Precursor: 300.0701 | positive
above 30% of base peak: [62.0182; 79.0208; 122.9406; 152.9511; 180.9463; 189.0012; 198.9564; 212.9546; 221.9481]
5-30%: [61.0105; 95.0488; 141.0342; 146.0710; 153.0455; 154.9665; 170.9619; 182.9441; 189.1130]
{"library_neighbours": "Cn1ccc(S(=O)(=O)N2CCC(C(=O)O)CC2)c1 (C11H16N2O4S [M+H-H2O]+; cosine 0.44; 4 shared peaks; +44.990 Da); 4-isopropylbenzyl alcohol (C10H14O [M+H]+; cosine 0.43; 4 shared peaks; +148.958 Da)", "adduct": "[M+H-H2O]+", "formula": "C13H16FNO5S", "smiles": "C(=O)(O)C1CCC(NS(=O)(=O)c2ccc(OC)c(F)c2)C1", "name": "rac-(1R,3S)-3-(3-fluoro-4-methoxybenzenesulfonamido)cyclopentane-1-carboxylic acid", "instrument": "Orbitrap ID-X", "collision_energy": "merged NCE 20/30/60"}
